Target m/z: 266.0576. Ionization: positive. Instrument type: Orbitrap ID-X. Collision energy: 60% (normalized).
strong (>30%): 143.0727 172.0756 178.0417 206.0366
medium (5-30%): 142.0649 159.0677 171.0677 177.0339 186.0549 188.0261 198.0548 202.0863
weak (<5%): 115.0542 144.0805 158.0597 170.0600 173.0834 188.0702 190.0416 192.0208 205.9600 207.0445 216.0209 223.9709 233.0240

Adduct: [M+H]+
Formula: C13H12ClNO3
Smiles: c1(C(O)C(=O)OC)c(C)nc2ccccc2c1Cl
